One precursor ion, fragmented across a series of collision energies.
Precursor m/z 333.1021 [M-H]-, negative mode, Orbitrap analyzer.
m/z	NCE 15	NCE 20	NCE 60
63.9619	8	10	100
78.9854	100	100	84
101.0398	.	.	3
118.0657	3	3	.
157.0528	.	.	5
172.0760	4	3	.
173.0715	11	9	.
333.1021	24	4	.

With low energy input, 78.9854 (CH3O2S-) is the prominent product ion; with high energy input, 63.9619 (O2S-) is.
Q: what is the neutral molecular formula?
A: C15H18N4O3S
Q: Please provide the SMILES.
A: CS(=O)(=O)C1CCN(C(=O)Cn2cc(-c3ccccc3)nn2)C1
